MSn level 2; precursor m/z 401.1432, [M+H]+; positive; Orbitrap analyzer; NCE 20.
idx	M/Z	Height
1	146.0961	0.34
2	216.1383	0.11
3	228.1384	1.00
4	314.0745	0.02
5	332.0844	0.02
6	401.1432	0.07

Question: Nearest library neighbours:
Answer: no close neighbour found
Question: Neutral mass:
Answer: 400.1354
Question: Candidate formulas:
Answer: C22H22ClFN2O2 (+1.3 ppm), C18H24O10 (-2.6 ppm), C13H26FN4O5PS (+3.4 ppm), C14H25F5O5S (+4.1 ppm), C25H21ClN2O (+4.2 ppm); 81 CHNOPSFCl formulas within 5 ppm
Question: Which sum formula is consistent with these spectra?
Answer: C22H22ClFN2O2
Question: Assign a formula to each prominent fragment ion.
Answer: 228.1384 C15H18NO+; 216.1383 C14H18NO+; 146.0961 C10H12N+
Question: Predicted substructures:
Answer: amide, benzene ring, aryl fluoride, aryl chloride
Question: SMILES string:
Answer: O=C(NCc1ccc2c(c1)CCCN2C(=O)C1CCC1)c1cc(F)ccc1Cl
Question: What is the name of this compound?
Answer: 2-CHLORO-N-[(1-CYCLOBUTANECARBONYL-1,2,3,4-TETRAHYDROQUINOLIN-6-YL)METHYL]-5-FLUOROBENZAMIDE
